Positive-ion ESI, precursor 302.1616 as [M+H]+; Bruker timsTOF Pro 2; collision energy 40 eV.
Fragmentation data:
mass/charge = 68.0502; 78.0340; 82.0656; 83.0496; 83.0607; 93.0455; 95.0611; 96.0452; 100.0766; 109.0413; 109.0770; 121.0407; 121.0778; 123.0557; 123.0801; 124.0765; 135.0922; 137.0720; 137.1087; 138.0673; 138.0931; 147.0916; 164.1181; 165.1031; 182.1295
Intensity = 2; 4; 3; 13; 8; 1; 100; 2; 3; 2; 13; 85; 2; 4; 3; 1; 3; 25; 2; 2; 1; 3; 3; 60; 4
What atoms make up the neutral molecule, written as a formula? C15H19N5O2. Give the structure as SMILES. Cn1cc(C2OCCCC2NC(=O)Nc2cccnc2)cn1. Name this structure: 3-[(2R,3S)-2-(1-methyl-1H-pyrazol-4-yl)oxan-3-yl]-1-(pyridin-3-yl)urea.
